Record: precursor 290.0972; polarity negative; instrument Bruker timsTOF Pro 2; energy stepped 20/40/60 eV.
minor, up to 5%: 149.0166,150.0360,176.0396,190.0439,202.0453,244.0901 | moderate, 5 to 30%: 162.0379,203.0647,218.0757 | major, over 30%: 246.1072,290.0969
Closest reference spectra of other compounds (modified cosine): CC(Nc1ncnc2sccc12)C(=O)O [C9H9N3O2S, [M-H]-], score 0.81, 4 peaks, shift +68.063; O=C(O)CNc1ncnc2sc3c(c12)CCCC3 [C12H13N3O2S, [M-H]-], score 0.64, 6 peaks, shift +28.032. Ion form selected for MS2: [M-H]-. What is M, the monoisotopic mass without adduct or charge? 291.1041. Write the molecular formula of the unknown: C14H17N3O2S. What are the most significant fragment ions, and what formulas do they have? 246.1072 C13H16N3S-; 218.0757 C11H12N3S-; 203.0647 C11H11N2S-. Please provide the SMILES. Cc1nc(NC(C)C(=O)O)c2c3c(sc2n1)CCCC3.
